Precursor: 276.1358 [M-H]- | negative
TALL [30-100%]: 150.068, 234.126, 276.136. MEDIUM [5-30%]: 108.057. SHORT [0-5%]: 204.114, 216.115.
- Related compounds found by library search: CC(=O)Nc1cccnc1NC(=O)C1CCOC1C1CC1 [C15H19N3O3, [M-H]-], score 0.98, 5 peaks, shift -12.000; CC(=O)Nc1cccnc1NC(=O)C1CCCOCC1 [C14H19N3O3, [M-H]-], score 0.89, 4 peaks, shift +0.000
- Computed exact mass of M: 277.1426
- Proposed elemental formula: C14H19N3O3
- Groups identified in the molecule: amide, pyridine
- Canonical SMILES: CC(=O)Nc1cccnc1NC(=O)C1CCCOC1C
- Instrument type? Bruker timsTOF Pro 2
- Collision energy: 20 eV
- CCS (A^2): 166.5
